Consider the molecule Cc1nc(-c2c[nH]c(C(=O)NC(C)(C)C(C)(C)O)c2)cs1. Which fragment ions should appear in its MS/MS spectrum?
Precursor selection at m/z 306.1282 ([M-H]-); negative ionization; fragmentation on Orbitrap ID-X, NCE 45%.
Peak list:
41.9981 11 CNO-
122.0064 87
163.0329 100 C8H7N2S-
206.0384 27 C9H8N3OS-
207.0593 9
248.0856 49 C12H14N3OS-
290.0964 22 C14H16N3O2S-
306.1277 25 C15H20N3O2S-
